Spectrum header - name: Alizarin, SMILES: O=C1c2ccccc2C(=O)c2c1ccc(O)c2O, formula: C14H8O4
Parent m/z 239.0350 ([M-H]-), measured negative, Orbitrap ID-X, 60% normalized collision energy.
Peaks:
|| Mass || I ||
|| 101.039 || 7 ||
|| 127.055 || 6 ||
|| 155.050 || 10 ||
|| 167.050 || 26 ||
|| 183.045 || 9 ||
|| 195.044 || 5 ||
|| 210.032 || 100 ||
|| 211.040 || 37 ||
|| 238.027 || 7 ||
|| 239.035 || 21 ||
